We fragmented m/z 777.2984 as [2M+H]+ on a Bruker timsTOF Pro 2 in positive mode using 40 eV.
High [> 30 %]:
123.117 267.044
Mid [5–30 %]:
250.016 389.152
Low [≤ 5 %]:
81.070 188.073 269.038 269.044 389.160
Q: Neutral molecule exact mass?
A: 388.1457
Q: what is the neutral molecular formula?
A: C20H24N2O4S
Q: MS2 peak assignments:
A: 123.117 C9H15+; 81.070 C6H9+
Q: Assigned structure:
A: CC(NS(=O)(=O)c1ccc(NC(=O)c2ccco2)cc1)C1CC2CCC1C2
